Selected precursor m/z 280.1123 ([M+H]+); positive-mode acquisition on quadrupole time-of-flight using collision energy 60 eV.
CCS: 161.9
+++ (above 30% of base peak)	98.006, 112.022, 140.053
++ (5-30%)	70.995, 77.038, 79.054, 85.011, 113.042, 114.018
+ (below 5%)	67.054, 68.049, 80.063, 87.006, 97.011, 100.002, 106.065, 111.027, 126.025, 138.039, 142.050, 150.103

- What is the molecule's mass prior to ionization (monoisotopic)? 279.1041
- What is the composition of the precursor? C13H18N3O2S+
- Note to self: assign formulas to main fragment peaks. 140.053 C7H10NS+, 112.022 C5H6NS+, 98.006 C4H4NS+
- State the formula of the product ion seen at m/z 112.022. C5H6NS+
- what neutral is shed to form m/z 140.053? C6H8N2O2
- Provide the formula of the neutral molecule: C13H17N3O2S
- Hydrogen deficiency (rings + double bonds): 7
- Functional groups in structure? thiazole
- SMILES: CCCc1nc(Cn2c3c(sc2=O)CCCC3)no1
